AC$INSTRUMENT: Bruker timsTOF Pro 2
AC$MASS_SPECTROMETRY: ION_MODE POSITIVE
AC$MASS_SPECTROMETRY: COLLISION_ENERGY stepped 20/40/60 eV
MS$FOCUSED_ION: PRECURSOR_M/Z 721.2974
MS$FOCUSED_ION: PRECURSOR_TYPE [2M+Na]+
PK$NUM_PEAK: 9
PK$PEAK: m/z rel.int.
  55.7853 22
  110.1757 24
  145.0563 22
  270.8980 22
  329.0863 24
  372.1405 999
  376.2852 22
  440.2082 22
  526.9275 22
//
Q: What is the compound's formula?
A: C19H19N5O2
